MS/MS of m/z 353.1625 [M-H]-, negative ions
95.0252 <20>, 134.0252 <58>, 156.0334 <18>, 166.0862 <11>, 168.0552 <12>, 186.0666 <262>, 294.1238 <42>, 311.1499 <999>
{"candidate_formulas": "C19H22N4O3 (+1.7 ppm), C15H26F3N2O2P (+3.9 ppm), C16H28F2O4S (+6.0 ppm), C16H26N4O3S (-7.9 ppm); 54 CHNOPSFCl formulas within 10 ppm", "formula": "C19H22N4O3", "smiles": "CC(=O)NC(C(=O)Nc1ccc(Oc2cnccn2)cc1)C1CCCC1", "name": "2-cyclopentyl-2-acetamido-N-[4-(pyrazin-2-yloxy)phenyl]acetamide", "instrument": "Bruker timsTOF Pro 2", "collision_energy": "40 eV", "ccs": "204.4"}
